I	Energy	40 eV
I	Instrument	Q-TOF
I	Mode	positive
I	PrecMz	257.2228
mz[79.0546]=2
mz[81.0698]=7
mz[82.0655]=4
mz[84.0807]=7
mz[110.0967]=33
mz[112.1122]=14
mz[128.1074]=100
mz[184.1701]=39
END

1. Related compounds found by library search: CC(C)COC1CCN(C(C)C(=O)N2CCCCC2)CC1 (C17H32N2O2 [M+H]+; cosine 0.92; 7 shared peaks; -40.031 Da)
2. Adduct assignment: [M+H]+
3. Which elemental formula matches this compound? C14H28N2O2
4. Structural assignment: CC(C)COC1CCN(C(C)C(=O)N(C)C)CC1
